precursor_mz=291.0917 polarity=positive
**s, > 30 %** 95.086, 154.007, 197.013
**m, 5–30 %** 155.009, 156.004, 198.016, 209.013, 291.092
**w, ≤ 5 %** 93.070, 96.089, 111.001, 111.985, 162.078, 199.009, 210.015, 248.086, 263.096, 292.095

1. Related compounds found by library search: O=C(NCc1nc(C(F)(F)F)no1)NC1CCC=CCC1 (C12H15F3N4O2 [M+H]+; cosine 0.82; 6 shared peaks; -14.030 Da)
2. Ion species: [M+H]+
3. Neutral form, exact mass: 290.0837
4. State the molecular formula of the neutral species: C13H14N4O2S
5. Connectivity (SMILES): C1CCC2CC12CNC(=O)c1nnc(-c2cscn2)o1
6. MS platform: Bruker timsTOF Pro 2
7. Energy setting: 20 eV
8. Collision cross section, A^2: 174.3
